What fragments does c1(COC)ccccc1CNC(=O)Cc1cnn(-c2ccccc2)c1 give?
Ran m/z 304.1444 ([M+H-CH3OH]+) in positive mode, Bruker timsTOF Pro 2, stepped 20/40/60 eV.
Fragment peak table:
77.038:16[C6H5+] 91.055:10[C7H7+] 93.070:17[C7H9+] 103.055:6[C8H7+] 104.050:6[C7H6N+] 117.058:7[C8H7N+] 118.063:6 120.081:100[C8H10N+] 128.051:13[C9H6N+] 130.066:13[C9H8N+] 140.050:4[C10H6N+] 157.076:64[C10H9N2+] 245.108:13 259.123:7 304.145:39[C19H18N3O+]
